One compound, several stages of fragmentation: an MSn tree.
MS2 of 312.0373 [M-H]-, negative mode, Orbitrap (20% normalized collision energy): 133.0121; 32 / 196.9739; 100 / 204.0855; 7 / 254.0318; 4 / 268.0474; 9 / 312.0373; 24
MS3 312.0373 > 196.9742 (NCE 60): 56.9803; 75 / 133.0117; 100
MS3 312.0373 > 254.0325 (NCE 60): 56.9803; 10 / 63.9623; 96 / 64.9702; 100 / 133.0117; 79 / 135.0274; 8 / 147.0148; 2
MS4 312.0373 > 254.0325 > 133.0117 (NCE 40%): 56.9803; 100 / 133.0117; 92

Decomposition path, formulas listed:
C13H14NO4S2- -(C5H9NO2)-> C8H5O2S2-
C13H14NO4S2- -(C2H2O2)-> C11H12NO2S2- -(C3H7NO2S)-> C8H5S-
Write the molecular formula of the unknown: C13H15NO4S2. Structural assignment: c1ccc2c(S(=O)(=O)N(CCC)CC(=O)O)csc2c1.
